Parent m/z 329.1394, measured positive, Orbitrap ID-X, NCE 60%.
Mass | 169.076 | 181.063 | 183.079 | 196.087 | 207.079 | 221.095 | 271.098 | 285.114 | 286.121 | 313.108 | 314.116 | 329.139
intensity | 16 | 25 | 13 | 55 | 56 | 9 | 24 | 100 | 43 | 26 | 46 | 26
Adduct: [M+H]+
Neutral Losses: CH3 (a methyl radical) to 314.116
Formula: C20H16N4O
Smiles: COc1cccc(Nc2cc(C)c(C#N)c3nc4ccccc4n23)c1
